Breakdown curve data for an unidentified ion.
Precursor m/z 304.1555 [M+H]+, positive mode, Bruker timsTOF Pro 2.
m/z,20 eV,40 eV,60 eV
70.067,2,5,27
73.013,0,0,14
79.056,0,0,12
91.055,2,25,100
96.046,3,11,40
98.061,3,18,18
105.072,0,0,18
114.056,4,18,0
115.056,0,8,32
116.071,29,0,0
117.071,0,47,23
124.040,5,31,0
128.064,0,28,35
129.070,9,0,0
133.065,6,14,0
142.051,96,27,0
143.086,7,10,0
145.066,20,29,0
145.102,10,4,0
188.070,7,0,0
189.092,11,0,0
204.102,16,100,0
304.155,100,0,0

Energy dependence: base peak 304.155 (C17H22NO4+) at low CE -> 91.055 (C7H7+) at high CE.
Main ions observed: 204.102 C12H14NO2+, 189.092 C12H13O2+, 145.102 C11H13+, 145.066 C10H9O+, 142.051 C6H8NO3+, 133.065 C9H9O+, 128.064 C10H8+, 124.040 C6H6NO2+
What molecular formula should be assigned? C17H21NO4
What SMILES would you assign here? O=C(O)C1CCN(C(=O)C2CCCOC2c2ccccc2)C1
